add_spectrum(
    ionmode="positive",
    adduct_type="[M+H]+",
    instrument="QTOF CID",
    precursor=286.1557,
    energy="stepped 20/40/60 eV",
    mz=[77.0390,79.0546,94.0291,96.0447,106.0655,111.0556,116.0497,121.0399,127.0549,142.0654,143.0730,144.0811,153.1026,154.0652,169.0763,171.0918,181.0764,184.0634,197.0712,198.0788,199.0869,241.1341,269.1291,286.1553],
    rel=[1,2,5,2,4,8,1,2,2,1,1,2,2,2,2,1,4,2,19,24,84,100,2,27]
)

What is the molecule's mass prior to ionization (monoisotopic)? 285.1477. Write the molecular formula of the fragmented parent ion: C16H20N3O2+. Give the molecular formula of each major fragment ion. 241.1341 C15H17N2O+, 199.0869 C12H11N2O+, 198.0788 C12H10N2O+, 197.0712 C12H9N2O+, 111.0556 C5H7N2O+. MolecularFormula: C16H19N3O2. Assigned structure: CCCOc1cncc(NC(=O)C(N)c2ccccc2)c1.
